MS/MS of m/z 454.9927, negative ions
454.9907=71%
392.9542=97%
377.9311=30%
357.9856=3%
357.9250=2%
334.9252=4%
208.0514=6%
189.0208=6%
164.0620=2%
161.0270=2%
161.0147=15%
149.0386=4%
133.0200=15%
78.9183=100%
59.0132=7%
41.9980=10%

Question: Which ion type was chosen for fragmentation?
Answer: [M-H]-
Question: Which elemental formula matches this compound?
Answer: C17H15BrClFN4O3
Question: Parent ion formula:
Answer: C17H14BrClFN4O3-
Question: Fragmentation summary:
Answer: 392.9542 C15H8BrClFN4O-, 78.9183 Br-, 41.9980 CNO-
Question: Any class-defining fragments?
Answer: 78.9183 = bromide; 41.9980 = cyanate
Question: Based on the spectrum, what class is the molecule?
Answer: Organoheterocyclic compounds / Benzimidazoles
Question: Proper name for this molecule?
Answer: Selumetinib
Question: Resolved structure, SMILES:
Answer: Cn1cnc2c(F)c(Nc3ccc(Br)cc3Cl)c(C(=O)NOCCO)cc21
Question: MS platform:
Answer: Orbitrap ID-X
Question: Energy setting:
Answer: stepped or merged NCE 20/30/60
